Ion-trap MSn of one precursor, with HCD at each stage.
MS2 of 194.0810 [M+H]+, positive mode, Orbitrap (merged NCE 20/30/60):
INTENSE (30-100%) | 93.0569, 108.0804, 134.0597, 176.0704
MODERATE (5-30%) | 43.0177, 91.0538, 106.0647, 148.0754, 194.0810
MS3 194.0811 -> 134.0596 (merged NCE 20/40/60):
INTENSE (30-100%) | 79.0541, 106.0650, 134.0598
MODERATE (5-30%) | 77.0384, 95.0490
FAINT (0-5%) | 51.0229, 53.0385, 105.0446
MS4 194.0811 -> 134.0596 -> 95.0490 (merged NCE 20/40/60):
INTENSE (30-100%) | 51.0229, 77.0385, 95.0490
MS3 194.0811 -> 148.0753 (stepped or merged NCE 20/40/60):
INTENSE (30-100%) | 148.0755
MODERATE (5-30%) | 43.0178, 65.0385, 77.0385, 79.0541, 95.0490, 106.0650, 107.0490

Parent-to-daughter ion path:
C10H12NO3+ -(C2H4O2)-> C8H8NO+ -(C2HN)-> C6H7O+
C10H12NO3+ -(CH2O2)-> C9H10NO+
1. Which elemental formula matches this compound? C10H11NO3
2. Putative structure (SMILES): c1ccc(NC(C)=O)c(C)c1C(=O)O
3. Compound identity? 3-ACETAMIDO-2-METHYLBENZOIC ACID
